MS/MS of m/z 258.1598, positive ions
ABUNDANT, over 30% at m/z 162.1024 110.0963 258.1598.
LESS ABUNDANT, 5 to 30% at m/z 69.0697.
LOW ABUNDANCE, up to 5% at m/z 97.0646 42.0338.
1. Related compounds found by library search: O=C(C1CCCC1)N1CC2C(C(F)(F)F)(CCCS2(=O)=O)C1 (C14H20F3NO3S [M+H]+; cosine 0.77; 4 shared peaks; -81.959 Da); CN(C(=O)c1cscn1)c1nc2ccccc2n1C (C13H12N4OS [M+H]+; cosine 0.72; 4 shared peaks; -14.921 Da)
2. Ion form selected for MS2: [M+H]+
3. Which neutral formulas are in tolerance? C15H19N3O (-1.1 ppm), C7H21ClFN7 (-2.2 ppm), C10H19F4N3 (+3.9 ppm); 4 CHNOPSFCl formulas within 5 ppm
4. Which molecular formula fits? C15H19N3O
5. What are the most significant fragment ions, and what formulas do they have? 162.1024 C9H12N3+; 110.0963 C7H12N+; 69.0697 C5H9+
6. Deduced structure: CN(C(=O)C1CCCC1)c1nc2ccccc2n1C
7. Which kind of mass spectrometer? Orbitrap ID-X
8. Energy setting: 20% (normalized)
